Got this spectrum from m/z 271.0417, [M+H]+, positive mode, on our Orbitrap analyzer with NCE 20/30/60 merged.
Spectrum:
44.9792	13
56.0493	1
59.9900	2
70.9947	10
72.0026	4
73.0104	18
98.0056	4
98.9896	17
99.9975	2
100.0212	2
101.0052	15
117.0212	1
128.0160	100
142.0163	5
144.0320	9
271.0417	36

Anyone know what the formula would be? C10H11ClN4OS. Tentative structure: COc1nscc1CN(C)c1ncncc1Cl.
